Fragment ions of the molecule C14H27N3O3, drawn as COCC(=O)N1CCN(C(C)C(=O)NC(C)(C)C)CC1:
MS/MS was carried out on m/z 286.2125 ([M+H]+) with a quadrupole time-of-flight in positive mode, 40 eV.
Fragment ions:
70.0659	6	C4H8N+
82.0659	12	C5H8N+
84.0816	6	C5H10N+
96.0814	5	C6H10N+
97.0785	3	C5H9N2+
98.0847	4	C5H10N2+
111.0920	4	C6H11N2+
113.1080	24	C6H13N2+
116.0713	20	C5H10NO2+
125.1080	31	C7H13N2+
142.0869	75	C7H12NO2+
185.1290	100	C9H17N2O2+
